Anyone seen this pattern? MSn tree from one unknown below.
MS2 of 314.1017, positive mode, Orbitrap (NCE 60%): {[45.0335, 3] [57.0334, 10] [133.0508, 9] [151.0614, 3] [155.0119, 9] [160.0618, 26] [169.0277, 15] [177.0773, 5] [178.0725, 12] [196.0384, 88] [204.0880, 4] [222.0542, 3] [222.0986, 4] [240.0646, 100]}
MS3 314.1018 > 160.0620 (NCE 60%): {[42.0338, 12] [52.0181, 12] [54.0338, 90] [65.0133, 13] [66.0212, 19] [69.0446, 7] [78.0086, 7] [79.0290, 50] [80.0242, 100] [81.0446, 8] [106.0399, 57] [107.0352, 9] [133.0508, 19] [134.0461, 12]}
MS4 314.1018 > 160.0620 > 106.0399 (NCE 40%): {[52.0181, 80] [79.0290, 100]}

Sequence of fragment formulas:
C12H17ClN5O3+ -(C5H11ClO3)-> C7H6N5+ -(C2H2N2)-> C5H4N3+
1. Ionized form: [M+H]+
2. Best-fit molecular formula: C12H16ClN5O3
3. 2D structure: OCC(O)Cn1cnc(Cl)c2nc(N3CCOCC3)nc1-2
